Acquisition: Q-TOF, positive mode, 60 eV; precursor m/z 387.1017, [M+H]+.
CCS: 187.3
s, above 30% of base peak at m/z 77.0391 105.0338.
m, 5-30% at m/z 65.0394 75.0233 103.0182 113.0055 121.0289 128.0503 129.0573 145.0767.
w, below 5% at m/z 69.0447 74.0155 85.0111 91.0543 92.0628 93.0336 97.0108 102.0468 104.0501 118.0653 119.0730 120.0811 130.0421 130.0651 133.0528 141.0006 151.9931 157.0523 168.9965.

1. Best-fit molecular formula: C19H18N2O5S
2. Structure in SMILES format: CCOC(=O)c1ccc(S(=O)(=O)Nc2c(C)noc2-c2ccccc2)cc1
